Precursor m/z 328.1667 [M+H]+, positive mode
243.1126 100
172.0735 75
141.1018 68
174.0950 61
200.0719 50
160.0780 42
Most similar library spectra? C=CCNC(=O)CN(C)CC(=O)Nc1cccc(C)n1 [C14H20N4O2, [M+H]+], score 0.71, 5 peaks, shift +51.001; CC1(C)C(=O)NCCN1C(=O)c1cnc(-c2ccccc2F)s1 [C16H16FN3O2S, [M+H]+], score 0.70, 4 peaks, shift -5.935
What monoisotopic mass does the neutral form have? 327.1583
Elemental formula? C18H21N3O3
Formula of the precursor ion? C18H22N3O3+
Label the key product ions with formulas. 243.1126 C14H15N2O2+, 200.0719 C12H10NO2+, 160.0780 C10H10NO+, 141.1018 C7H13N2O+
Does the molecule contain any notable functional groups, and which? amide; methoxy; benzene ring; indole
Top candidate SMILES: COc1ccc2[nH]cc(CC(=O)N3CCN(C(=O)C4CC4)C3)c2c1
Which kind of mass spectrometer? Bruker timsTOF Pro 2
Which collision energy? 20 eV
CCS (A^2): 181.0
